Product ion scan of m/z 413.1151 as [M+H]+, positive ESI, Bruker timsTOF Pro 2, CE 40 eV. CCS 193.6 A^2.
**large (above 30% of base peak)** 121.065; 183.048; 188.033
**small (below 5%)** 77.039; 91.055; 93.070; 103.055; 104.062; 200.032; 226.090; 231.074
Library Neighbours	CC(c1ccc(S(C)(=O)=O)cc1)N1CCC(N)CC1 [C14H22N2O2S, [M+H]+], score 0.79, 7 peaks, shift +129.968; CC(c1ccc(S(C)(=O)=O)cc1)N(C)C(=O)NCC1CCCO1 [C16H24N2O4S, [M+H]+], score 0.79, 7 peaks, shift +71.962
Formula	C19H19F3N2O3S
Diagnostic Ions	91.055 = benzyl/tropylium; 77.039 = phenyl
Rdbe	10
Smiles	CC(c1ccc(S(C)(=O)=O)cc1)N(C)Cc1nc2cc(C(F)(F)F)ccc2o1
